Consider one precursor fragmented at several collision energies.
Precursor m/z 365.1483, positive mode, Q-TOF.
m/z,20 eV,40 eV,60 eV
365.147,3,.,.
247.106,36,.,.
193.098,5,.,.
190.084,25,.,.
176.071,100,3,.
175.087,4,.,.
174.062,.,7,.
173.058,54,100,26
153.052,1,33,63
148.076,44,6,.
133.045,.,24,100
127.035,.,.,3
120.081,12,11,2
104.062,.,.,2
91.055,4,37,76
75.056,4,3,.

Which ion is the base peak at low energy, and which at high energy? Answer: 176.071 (C10H10NO2+) and 133.045 (C9H6F+), respectively.
- Precursor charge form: [M+H]+
- What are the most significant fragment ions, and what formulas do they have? 247.106 C11H14F3N2O+, 190.084 C9H11F3N+, 176.071 C10H10NO2+, 173.058 C9H8F3+, 133.045 C9H6F+, 120.081 C8H10N+, 91.055 C7H7+
- Proposed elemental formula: C19H19F3N2O2
- Annotated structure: CC(NC(=O)CNC(=O)Cc1ccccc1)c1cccc(C(F)(F)F)c1
